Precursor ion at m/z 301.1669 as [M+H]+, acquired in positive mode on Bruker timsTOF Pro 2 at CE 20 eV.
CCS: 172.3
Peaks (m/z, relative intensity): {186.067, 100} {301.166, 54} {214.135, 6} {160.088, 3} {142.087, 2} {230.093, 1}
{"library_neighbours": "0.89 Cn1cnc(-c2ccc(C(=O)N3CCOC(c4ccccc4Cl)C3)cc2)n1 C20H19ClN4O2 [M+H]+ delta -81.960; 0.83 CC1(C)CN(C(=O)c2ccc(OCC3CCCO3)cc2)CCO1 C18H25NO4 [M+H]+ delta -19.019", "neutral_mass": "300.1586", "candidate_formulas": "C16H20N4O2 (+3.3 ppm), C8H24N6O4S (+5.5 ppm), C15H24O6 (+7.8 ppm); 24 CHNOPSFCl formulas within 10 ppm", "formula": "C16H20N4O2", "rdbe": "9", "groups": "amide; pyridine; morpholine; pyrazole", "smiles": "Cc1c(C(=O)N2CCOC(C)(C)C2)cnn1-c1ccccn1"}
